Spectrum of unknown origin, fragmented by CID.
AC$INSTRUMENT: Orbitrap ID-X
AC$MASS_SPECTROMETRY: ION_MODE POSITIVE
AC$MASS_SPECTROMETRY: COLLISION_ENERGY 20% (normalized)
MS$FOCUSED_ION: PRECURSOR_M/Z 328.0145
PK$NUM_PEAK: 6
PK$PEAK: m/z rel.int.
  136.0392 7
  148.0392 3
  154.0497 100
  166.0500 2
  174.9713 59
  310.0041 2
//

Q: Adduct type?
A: [M+H]+
Q: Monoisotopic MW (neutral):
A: 327.0065
Q: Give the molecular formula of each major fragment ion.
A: 174.9713 C7H5Cl2O+; 154.0497 C7H8NO3+; 136.0392 C7H6NO2+
Q: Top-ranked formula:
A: C14H11Cl2NO4
Q: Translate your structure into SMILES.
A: O=C(O)c1ccc(NCc2cc(Cl)cc(Cl)c2O)cc1O
